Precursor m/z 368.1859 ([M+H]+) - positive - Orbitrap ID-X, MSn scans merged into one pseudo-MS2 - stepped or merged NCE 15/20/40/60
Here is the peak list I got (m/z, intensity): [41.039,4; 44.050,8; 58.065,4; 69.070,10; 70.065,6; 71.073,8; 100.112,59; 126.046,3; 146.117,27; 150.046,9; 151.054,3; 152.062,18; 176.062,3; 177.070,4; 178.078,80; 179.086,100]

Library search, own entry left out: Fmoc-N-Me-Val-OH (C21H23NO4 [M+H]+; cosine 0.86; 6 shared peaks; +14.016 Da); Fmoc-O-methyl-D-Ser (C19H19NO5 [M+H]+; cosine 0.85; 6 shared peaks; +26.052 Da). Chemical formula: C22H25NO4. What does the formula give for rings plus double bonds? 11. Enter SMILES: c12ccccc1C(COC(=O)N(C)C(C(=O)O)C(C)CC)c1ccccc1-2. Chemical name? Fmoc-N-Me-Ile-OH.
